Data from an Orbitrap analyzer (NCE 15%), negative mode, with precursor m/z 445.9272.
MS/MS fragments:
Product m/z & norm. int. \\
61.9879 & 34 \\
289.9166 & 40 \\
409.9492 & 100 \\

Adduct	[M+Cl]-
Formula	C15H15Br2N3O
Fragments	409.9492 C15H14Br2N3O-
Smiles	c1ccc(NC(=O)Nc2c(Br)cc(C(C)C)cc2Br)cn1
